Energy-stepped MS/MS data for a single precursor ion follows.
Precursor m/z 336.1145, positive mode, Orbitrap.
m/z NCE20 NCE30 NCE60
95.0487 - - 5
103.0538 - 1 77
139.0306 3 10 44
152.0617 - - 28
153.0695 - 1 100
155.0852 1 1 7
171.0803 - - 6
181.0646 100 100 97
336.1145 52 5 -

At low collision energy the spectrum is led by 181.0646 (C13H9O+); at high energy, 153.0695 (C12H9+) takes over.
{"adduct": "[M+H]+", "fragments": "181.0646 C13H9O+, 153.0695 C12H9+, 152.0617 C12H8+, 139.0306 C8H8Cl+, 103.0538 C8H7+", "formula": "C21H18ClNO", "smiles": "O=C(NCCc1cccc(Cl)c1)c1ccc(-c2ccccc2)cc1"}
